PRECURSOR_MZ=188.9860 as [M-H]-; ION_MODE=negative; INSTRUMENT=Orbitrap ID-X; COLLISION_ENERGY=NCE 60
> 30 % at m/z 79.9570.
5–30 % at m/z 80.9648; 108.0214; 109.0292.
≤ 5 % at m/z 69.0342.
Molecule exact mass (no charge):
189.9936
Calculated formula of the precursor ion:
C6H5O5S-
What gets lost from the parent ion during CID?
O3S (sulfur trioxide) to 109.0292
What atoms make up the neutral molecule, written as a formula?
C6H6O5S
Predicted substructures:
phenol; sulfonic acid; benzene ring
Give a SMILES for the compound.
O=S(=O)(O)c1cc(O)ccc1O
Compound:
2,5-Dihydroxybenzenesulfonic Acid
